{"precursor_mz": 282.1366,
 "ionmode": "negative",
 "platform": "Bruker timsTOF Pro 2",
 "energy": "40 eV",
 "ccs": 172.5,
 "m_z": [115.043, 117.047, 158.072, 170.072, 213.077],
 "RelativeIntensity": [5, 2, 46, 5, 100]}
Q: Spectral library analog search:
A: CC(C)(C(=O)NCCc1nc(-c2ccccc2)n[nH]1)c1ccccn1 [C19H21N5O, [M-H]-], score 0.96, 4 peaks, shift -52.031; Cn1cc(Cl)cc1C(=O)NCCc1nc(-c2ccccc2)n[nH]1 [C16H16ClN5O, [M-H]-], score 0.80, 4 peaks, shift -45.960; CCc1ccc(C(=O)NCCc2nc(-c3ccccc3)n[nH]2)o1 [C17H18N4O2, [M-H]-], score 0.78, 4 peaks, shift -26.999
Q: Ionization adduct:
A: [M-H]-
Q: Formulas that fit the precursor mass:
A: C12H26FNOS2 (-0.4 ppm), C15H17N5O (+2.0 ppm), C12H18FN5O2 (-2.0 ppm), C14H22ClN3O (-4.5 ppm), C9H22ClN5O3 (+9.7 ppm); 17 CHNOPSFCl formulas within 10 ppm
Q: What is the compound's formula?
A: C15H17N5O
Q: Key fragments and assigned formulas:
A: 213.077 C11H9N4O-, 170.072 C10H8N3-, 158.072 C9H8N3-
Q: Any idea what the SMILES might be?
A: CC(C)(C#N)C(=O)NCCc1nc(-c2ccccc2)n[nH]1
